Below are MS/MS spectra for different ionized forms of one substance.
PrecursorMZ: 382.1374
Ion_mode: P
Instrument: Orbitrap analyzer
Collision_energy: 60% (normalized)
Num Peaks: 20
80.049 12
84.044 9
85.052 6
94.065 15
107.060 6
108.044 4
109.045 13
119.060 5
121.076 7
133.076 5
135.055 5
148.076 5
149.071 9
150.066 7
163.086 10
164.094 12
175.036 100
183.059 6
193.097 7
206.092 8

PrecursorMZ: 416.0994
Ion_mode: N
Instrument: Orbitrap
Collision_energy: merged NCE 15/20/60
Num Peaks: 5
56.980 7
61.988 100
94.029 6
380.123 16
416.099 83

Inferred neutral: 381.1301 from 382.1374 as [M+H]+, 381.1300 from 416.0994 as [M+Cl]-
{"formula": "C18H18F3N3O3", "fragments": "from the [M+H]+ precursor, 175.036 C8H6F3O+; 164.094 C9H12N2O+; 163.086 C9H11N2O+; 94.065 C6H8N+; 80.049 C5H6N+", "smiles": "FC(F)(F)Oc1ccc(CNC(=O)c2cncc(N3CCOCC3)c2)cc1"}
